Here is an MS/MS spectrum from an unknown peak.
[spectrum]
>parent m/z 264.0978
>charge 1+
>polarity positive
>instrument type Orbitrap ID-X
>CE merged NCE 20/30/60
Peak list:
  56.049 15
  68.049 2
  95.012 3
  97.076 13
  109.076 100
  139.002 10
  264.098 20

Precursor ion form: [M+H]+
From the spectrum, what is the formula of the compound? C12H13N3O4
Substructures: carboxylic acid; amide; furan; pyrazole
Please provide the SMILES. Cc1c(CNC(=O)c2ccc(C(=O)O)o2)cnn1C
